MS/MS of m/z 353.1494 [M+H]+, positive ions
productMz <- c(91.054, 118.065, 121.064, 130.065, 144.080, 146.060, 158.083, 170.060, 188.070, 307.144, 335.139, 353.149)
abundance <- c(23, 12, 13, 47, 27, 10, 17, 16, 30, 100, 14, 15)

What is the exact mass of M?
352.1423
Which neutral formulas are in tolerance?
C12H21F5N2O4 (-0.1 ppm), C20H20N2O4 (-0.5 ppm), C13H20N8O2S (-2.5 ppm); 37 CHNOPSFCl formulas within 5 ppm
Which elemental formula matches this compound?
C20H20N2O4
Determine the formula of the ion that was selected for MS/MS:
C20H21N2O4+
Note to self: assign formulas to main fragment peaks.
335.139 C20H19N2O3+, 307.144 C19H19N2O2+, 188.070 C11H10NO2+, 170.060 C11H8NO+, 158.083 C10H10N2+, 144.080 C10H10N+, 130.065 C9H8N+, 91.054 C7H7+
Proposed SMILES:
Cc1ccccc1OCC(=O)NC(Cc1c[nH]c2ccccc12)C(=O)O
Instrument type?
Orbitrap ID-X
Which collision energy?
merged NCE 15/20/60
